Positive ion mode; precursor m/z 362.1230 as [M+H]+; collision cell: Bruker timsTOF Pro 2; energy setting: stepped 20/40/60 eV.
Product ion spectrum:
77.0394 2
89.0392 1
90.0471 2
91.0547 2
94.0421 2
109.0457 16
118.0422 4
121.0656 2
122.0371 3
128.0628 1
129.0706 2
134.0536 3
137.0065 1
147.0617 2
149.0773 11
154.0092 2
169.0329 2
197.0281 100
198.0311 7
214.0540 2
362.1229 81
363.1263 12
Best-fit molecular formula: C19H20FNO3S
Best-matching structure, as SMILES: c1(C2CCCN2C(=O)c2ccc(C)c(S(C)(=O)=O)c2)cccc(F)c1
